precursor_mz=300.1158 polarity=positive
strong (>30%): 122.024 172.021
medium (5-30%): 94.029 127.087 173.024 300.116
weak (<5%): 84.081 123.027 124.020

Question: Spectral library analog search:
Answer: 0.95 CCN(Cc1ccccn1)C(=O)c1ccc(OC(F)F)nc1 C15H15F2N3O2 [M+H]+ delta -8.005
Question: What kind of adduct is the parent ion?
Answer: [M+H]+
Question: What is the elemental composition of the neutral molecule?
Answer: C13H15F2N3O3
Question: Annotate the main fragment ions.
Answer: 172.021 C7H4F2NO2+, 127.087 C6H11N2O+, 94.029 C5H4NO+
Question: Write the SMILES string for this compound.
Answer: c1cc(C(=O)N(CC)C2CCNC2=O)cnc1OC(F)F
Question: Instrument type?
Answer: Bruker timsTOF Pro 2
Question: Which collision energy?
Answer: stepped 20/40/60 eV
Question: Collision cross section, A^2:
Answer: 166.2
